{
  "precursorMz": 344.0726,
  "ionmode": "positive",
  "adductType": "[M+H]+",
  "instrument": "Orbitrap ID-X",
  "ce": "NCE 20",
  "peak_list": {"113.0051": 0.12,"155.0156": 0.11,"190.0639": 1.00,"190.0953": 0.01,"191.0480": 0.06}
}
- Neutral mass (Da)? 343.0660
- Which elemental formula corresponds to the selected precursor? C13H18N3O4S2+
- Exercise: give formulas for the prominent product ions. 190.0639 C6H12N3O2S+; 155.0156 C7H7O2S+
- Peak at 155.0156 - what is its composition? C7H7O2S+
- Loss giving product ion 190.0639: C7H6O2S
- Top-ranked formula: C13H17N3O4S2
- Double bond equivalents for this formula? 7
- Anyone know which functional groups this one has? carboxylic acid; sulfonamide; thiophene; imidazole
- Structure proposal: CCn1cc(S(=O)(=O)NC(CC(=O)O)c2ccsc2)nc1C
